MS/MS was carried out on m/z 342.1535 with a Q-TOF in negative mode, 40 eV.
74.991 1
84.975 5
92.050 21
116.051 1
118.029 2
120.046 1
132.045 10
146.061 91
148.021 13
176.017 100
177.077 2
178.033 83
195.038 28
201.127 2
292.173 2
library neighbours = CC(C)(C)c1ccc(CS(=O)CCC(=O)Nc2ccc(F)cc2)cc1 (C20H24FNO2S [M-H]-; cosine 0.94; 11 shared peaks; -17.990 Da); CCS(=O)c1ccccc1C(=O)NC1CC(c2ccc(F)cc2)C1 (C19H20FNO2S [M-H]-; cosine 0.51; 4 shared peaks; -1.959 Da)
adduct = [M-H]-
candidate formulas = C18H19F2N5 (-0.2 ppm), C20H25NO2S (+0.5 ppm), C13H25F3N3O2P (-8.4 ppm); 44 CHNOPSFCl formulas within 10 ppm
formula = C20H25NO2S
precursor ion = C20H24NO2S-
fragments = 178.033 C9H8NOS-, 176.017 C9H6NOS-, 148.021 C8H6NS-, 146.061 C9H8NO-, 92.050 C6H6N-
groups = amide, benzene ring
name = 3-[(4-tert-butylphenyl)methanesulfinyl]-N-phenylpropanamide
smiles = CC(C)(C)c1ccc(CS(=O)CCC(=O)Nc2ccccc2)cc1
